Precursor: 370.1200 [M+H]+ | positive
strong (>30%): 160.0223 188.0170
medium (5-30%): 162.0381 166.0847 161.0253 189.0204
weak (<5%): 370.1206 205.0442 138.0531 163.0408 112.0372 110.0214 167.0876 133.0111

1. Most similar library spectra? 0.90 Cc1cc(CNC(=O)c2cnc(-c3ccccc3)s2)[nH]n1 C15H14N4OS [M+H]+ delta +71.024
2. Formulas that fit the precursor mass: C17H18F3N3OS (+1.2 ppm), C16H17F2N3O5 (-2.4 ppm), C9H22F3N5O3S2 (+3.0 ppm), C10H21FN7O3PS (-5.7 ppm); 107 CHNOPSFCl formulas within 10 ppm
3. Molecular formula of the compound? C17H18F3N3OS
4. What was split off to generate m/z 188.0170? C7H13F3N2
5. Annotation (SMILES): O=C(NC1CCN(CC(F)(F)F)CC1)c1cnc(-c2ccccc2)s1
6. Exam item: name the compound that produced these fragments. 2-phenyl-N-[1-(2,2,2-trifluoroethyl)piperidin-4-yl]-1,3-thiazole-5-carboxamide
7. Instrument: Bruker timsTOF Pro 2
8. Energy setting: 40 eV
9. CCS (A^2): 186.5
